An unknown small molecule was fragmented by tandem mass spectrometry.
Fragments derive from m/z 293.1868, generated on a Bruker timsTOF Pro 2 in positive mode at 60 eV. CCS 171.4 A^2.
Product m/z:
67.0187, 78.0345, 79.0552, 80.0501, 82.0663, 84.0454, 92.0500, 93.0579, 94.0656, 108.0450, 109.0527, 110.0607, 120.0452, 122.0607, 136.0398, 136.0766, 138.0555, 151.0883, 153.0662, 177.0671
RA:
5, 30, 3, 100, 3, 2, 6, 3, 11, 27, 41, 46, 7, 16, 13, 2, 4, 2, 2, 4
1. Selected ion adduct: [M+H]+
2. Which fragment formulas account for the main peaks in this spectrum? 110.0607 C6H8NO+, 109.0527 C6H7NO+, 108.0450 C6H6NO+, 80.0501 C5H6N+, 78.0345 C5H4N+
3. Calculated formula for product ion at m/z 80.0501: C5H6N+
4. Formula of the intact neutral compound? C16H24N2O3
5. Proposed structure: CCCOC1CCCN(C(=O)c2ccn(C)c(=O)c2)CC1
